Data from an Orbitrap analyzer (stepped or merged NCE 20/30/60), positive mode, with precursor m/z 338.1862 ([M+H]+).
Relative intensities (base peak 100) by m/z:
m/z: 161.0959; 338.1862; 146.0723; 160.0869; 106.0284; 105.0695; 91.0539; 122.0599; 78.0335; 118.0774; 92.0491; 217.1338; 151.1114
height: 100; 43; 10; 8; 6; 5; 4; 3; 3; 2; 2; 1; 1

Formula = C20H23N3O2
Smiles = CC1=NN(C(=O)c2ccc(C(C)(C)C)cc2)C(O)(c2cccnc2)C1
